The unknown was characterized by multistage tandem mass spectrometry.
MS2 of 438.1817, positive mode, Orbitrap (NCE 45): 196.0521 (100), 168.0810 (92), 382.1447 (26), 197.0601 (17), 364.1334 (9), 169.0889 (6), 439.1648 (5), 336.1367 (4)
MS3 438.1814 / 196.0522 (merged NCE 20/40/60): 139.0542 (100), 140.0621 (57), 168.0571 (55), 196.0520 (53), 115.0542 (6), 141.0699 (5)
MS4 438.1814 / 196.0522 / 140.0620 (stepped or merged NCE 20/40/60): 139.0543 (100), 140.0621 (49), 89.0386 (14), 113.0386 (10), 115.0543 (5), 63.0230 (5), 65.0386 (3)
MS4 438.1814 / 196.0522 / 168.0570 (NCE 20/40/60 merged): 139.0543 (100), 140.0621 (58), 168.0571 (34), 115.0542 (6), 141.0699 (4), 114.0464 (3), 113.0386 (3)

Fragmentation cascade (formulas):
C27H24N3O3+, minus C14H16N3O gives C13H8O2+, minus C2O2 gives C11H8+
C27H24N3O3+, minus C14H16N3O gives C13H8O2+, minus CO gives C12H8O+
Note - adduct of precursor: [M+H]+
Candidate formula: C27H23N3O3
Inferred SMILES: CN(Cc1cccc(-c2ccncc2)c1)C(=O)Oc1ccc(-c2ccc(C(N)=O)cc2)cc1
